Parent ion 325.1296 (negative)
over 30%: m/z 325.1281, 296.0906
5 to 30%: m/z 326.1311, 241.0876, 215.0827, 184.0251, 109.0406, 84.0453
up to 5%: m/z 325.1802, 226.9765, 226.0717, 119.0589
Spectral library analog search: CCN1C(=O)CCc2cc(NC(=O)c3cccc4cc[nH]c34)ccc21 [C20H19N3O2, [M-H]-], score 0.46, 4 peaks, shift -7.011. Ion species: [M-H]-. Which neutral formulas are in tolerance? C17H26O2S2 (-1.7 ppm), C9H19F5N4O3 (-2.6 ppm), C17H18N4O3 (-3.1 ppm), C9H19FN6O6 (+5.7 ppm), C12H21F3N4OS (-6.0 ppm); 47 CHNOPSFCl formulas within 10 ppm. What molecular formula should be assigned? C17H18N4O3. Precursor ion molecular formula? C17H17N4O3-. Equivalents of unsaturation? 11. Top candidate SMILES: CCOc1ccc2cc(C(=O)NCc3nnc(C4CC4)o3)[nH]c2c1. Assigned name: N-[(5-cyclopropyl-1,3,4-oxadiazol-2-yl)methyl]-6-ethoxy-1H-indole-2-carboxamide. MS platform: Bruker timsTOF Pro 2. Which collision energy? 20 eV. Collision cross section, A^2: 195.1.
